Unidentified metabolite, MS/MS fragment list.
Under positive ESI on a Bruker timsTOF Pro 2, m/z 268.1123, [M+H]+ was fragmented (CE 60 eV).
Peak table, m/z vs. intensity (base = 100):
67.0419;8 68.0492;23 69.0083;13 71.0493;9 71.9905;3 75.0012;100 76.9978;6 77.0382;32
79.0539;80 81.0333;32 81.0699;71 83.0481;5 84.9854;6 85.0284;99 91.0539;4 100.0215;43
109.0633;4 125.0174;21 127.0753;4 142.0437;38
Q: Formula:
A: C12H17N3O2S
Q: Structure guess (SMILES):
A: C1(c2nnc(NC(=O)CCC3CCCO3)s2)CC1
